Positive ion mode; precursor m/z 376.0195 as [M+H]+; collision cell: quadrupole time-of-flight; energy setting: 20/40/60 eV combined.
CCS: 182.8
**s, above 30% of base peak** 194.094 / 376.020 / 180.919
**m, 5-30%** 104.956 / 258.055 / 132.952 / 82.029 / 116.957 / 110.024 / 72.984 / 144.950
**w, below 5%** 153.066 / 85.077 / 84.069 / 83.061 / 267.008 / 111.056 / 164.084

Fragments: 258.055 C9H12N3O4S+; 194.094 C9H12N3O2+; 180.919 C4H2ClO2S2+
Formula: C13H14ClN3O4S2
Rdbe: 8
Groups: amide; sulfonamide; piperazine; thiophene; aryl chloride
Smiles: Cc1cc(C(=O)N2CCN(S(=O)(=O)c3ccc(Cl)s3)CC2)on1
Name: 1-[(5-chlorothiophen-2-yl)sulfonyl]-4-(3-methyl-1,2-oxazole-5-carbonyl)piperazine
